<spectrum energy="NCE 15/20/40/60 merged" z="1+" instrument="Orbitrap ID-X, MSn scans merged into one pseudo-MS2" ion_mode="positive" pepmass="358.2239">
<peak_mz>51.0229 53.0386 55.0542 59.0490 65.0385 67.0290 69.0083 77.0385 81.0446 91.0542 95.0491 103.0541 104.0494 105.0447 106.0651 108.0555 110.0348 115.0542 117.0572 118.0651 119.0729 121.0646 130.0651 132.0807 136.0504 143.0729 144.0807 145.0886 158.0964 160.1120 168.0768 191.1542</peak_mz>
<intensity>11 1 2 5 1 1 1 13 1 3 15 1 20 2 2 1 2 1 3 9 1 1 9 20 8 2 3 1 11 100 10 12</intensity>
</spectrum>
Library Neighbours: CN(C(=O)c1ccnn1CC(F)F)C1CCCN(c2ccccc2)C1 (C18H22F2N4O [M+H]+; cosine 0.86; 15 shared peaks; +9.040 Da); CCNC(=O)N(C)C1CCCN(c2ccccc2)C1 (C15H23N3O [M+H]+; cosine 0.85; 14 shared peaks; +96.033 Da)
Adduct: [M+H]+
Neutral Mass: 357.2165
Candidate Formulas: C19H27N5O2 (+0.4 ppm), C16H31ClF3N3 (+2.1 ppm), C14H30F3N5S (-2.2 ppm); 16 CHNOPSFCl formulas within 5 ppm
Formula: C19H27N5O2
Fragments: 191.1542 C12H19N2+; 160.1120 C11H14N+; 158.0964 C11H12N+; 132.0807 C9H10N+; 104.0494 C7H6N+; 95.0491 C6H7O+; 77.0385 C6H5+; 51.0229 C4H3+
Rdbe: 9
Smiles: COCCn1ccc(NC(=O)N(C)C2CCCN(c3ccccc3)C2)n1
Name: 3-[1-(2-methoxyethyl)-1H-pyrazol-3-yl]-1-methyl-1-(1-phenylpiperidin-3-yl)urea
